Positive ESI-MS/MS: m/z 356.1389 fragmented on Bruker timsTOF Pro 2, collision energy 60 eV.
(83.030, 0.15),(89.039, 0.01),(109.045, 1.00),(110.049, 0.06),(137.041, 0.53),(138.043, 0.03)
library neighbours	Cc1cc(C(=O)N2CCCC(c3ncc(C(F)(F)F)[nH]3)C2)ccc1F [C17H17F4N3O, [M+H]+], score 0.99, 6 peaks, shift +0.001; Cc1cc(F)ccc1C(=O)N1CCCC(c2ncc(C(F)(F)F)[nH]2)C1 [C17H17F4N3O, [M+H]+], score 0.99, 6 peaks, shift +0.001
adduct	[M+H]+
formula	C17H17F4N3O
fragments	137.041 C8H6FO+, 109.045 C7H6F+
rdbe	9
smiles	Cc1ccc(C(=O)N2CCCC(c3ncc(C(F)(F)F)[nH]3)C2)cc1F
